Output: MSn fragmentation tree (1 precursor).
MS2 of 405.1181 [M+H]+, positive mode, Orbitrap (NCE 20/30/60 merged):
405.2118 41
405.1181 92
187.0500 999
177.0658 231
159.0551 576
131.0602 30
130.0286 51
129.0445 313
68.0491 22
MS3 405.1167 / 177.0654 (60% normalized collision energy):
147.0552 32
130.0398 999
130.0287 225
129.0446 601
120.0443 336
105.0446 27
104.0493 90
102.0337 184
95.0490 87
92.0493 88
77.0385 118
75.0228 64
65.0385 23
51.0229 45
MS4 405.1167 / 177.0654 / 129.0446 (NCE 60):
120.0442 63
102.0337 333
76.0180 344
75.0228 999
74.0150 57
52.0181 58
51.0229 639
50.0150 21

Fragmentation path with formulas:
C19H16F3N4O3+, minus C10H7F3N2O gives C9H9N2O2+, minus CH4O2 gives C8H5N2+
FORMULA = C19H15F3N4O3
SMILES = O=C(Cn1cnc2ccccc2c1=O)N1CC(Oc2ccnc(C(F)(F)F)c2)C1
